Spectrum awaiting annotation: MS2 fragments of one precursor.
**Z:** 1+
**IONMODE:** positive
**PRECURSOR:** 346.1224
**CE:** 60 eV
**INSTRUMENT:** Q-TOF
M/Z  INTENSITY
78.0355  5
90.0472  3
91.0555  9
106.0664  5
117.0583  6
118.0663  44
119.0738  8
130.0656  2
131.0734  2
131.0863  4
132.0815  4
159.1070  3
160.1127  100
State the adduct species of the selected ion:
[M+H]+
What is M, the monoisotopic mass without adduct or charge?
345.1147
Parent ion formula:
C17H20N3O3S+
Note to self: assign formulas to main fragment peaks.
118.0663 C8H8N+, 117.0583 C8H7N+, 91.0555 C7H7+
Propose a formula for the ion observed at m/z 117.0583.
C8H7N+
Identify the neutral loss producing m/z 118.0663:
C9H12N2O3S
Characteristic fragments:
91.0555 = benzyl/tropylium
Neutral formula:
C17H19N3O3S
Calculate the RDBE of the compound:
10
Which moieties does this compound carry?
amide; sulfonamide; benzene ring; pyridine; pyrrolidine
Candidate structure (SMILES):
O=C(NCc1ccc(S(=O)(=O)N2CCCC2)cc1)c1ccccn1
Q: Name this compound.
N-{[4-(pyrrolidine-1-sulfonyl)phenyl]methyl}pyridine-2-carboxamide
